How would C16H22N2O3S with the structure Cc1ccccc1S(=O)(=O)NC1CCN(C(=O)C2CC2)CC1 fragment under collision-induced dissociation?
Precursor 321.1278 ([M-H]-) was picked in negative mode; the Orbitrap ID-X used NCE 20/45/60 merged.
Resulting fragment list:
321.1278 999
170.0275 193
63.9619 181
84.0450 151
253.1009 69
64.9697 64
132.0814 60
196.0431 58
155.0167 52
106.0657 46
116.0499 29
